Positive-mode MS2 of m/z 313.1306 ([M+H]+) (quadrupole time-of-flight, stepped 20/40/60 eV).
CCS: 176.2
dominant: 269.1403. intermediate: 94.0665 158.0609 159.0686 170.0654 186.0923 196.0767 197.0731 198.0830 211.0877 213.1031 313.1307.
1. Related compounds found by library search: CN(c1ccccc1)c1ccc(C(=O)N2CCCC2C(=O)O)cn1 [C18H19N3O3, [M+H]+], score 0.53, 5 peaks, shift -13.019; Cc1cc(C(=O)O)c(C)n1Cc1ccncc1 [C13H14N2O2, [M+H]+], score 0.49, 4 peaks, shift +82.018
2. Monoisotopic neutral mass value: 312.1222
3. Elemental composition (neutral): C16H16N4O3
4. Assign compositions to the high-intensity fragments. 269.1403 C15H17N4O+, 158.0609 C10H8NO+
5. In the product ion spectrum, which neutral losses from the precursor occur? CO2 (carbon dioxide) to 269.1403
6. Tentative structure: CCn1nnc(C)c1C=C(CC(=O)O)c1nc2ccccc2o1
